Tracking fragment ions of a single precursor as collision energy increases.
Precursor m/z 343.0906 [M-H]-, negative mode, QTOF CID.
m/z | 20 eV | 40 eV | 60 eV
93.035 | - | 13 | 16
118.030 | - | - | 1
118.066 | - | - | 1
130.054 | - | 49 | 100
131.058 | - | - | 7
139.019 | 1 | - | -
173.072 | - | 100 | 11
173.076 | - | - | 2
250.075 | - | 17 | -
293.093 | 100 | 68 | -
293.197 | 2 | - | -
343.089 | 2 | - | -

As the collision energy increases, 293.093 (C17H13N2O3-) gives way to 130.054 (C8H6N2-) as the dominant ion.
{"formula": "C18H14F2N2O3", "smiles": "c1cccc(OC(F)F)c1C(=O)Nc1ccc(-c2cnc(C)o2)cc1", "name": "2-(difluoromethoxy)-N-[4-(2-methyl-1,3-oxazol-5-yl)phenyl]benzamide"}
